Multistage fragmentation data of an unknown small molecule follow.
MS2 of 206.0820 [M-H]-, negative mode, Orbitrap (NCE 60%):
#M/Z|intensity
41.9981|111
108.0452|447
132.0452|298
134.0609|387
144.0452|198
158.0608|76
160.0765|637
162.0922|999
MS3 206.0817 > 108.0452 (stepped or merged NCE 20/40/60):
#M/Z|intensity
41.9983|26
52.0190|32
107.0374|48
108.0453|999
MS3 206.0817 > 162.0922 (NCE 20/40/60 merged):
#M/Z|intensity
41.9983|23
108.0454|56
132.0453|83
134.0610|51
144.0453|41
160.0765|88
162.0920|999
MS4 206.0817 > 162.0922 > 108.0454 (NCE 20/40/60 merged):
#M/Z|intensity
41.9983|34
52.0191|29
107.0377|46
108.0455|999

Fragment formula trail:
C11H12NO3- -(C5H6O2)-> C6H6NO-
C11H12NO3- -(CO2)-> C10H12NO- -(C4H6)-> C6H6NO-
Formula: C11H13NO3
Smiles: O=C(O)c1cc2c([nH]c1=O)CCCCC2
